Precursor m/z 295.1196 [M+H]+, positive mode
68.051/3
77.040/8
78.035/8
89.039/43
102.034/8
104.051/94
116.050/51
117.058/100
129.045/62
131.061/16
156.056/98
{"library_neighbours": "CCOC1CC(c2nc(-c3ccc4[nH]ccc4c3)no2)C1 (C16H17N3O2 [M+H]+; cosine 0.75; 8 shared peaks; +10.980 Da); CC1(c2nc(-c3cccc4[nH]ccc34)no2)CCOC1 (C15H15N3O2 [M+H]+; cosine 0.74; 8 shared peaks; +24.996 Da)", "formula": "C16H14N4O2", "name": "6-{5-[(3,5-dimethyl-1,2-oxazol-4-yl)methyl]-1,2,4-oxadiazol-3-yl}-1H-indole", "smiles": "Cc1noc(C)c1Cc1nc(-c2ccc3cc[nH]c3c2)no1", "instrument": "Bruker timsTOF Pro 2", "collision_energy": "60 eV", "ccs": "177.5"}
